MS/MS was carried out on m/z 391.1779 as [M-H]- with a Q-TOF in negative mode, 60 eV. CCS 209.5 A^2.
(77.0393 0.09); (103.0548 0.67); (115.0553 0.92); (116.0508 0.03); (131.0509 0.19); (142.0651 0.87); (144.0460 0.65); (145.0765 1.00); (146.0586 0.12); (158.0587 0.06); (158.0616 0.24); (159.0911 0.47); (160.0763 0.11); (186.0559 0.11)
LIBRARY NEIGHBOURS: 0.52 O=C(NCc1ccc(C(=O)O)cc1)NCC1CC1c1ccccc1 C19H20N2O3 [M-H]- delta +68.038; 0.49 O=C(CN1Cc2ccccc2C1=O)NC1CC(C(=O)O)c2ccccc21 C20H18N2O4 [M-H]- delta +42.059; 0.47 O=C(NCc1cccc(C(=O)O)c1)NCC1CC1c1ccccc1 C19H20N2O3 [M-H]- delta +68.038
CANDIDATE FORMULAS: C22H24N4O3 (+0.9 ppm), C19H31ClF2N2S (-3.3 ppm), C14H29ClN8OS (-5.6 ppm), C13H27F3N4O6 (-7.9 ppm), C11H30Cl2N8O3 (+8.6 ppm); 91 CHNOPSFCl formulas within 10 ppm
FORMULA: C22H24N4O3
SMILES: NC(=O)CN1CCc2ccc(NC(=O)CN3CCc4ccccc4C3=O)cc2C1
